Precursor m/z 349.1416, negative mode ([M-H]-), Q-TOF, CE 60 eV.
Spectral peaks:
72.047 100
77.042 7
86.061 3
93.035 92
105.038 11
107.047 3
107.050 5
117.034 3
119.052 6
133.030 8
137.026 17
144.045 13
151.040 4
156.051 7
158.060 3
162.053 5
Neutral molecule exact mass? 350.1478
Which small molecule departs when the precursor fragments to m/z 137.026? C10H16N2O3
Identify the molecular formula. C17H22N2O6
Calc. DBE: 8
Structure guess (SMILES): COc1ccccc1C(=O)N1CCOC(CN(CC(=O)O)C(C)=O)C1
